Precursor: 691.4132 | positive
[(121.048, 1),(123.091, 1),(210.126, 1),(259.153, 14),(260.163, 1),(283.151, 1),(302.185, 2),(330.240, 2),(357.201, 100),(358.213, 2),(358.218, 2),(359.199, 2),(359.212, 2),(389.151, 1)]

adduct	[2M+Na]+
formula	C16H26N6O2
precursor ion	C32H52N12NaO4+
fragments	357.201 C16H26N6NaO2+; 259.153 C12H20N4NaO+
groups	alcohol; tertiary amine; piperidine
smiles	CCCn1c(C)nnc1CN1CCCC(O)(Cc2nc(C)no2)C1
instrument	Bruker timsTOF Pro 2
collision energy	20/40/60 eV combined
ccs	256.1
